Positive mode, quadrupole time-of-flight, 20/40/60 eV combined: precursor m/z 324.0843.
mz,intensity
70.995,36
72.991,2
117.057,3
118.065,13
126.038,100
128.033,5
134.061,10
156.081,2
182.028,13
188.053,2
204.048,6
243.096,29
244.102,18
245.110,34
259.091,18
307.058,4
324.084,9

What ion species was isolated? [M+H]+. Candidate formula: C14H17N3O2S2. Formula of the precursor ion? C14H18N3O2S2+. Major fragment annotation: 245.110 C14H17N2S+, 244.102 C14H16N2S+, 243.096 C14H15N2S+, 126.038 C6H8NS+, 118.065 C8H8N+. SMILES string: CCc1nc(CN2CCc3cc(S(N)(=O)=O)ccc32)cs1.
